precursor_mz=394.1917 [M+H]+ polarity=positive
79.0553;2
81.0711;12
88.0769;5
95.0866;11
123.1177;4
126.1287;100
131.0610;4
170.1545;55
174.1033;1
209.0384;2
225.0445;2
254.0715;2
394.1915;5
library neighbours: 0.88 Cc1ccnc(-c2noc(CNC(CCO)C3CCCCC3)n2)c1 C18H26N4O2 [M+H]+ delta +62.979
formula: C18H27N5O3S
smiles: CS(=O)(=O)c1ccc(-n2nnnc2CNC(CCO)C2CCCCC2)cc1
instrument: Bruker timsTOF Pro 2
collision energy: stepped 20/40/60 eV
ccs: 203.6
